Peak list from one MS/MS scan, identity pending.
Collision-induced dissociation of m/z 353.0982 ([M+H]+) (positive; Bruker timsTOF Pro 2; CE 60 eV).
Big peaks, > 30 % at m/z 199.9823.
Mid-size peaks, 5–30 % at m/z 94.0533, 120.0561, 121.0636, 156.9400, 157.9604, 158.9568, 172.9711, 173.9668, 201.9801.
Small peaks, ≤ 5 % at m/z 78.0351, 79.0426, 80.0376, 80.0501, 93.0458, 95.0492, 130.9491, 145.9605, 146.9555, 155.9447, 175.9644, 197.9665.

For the [M+H]+ case the neutral comes to 353.0982 - 1.0073 = 352.0909 Da.
Allowing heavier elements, C15H21BrN4O fits at +3.0 ppm (RDBE 7).
My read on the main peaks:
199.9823 C6H7BrN3+, loss of C9H15NO
173.9668 C4H5BrN3+, loss of C11H17NO
158.9568 C4H4BrN2+, loss of C11H18N2O
156.9400 C4H2BrN2+, loss of C11H20N2O
94.0533 C5H6N2+, loss of C10H16BrN2O
Cleavage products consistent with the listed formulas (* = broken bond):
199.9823 *CCN(*)c1ncc(Br)cn1
173.9668 *N(*)c1ncc(Br)cn1
158.9568 *c1ncc(Br)cn1
156.9400 *c1ncc(Br)cn1
Hence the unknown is O=C1NCCN(c2ncc(Br)cn2)C1CC1CCCCC1, corresponding to C15H21BrN4O.
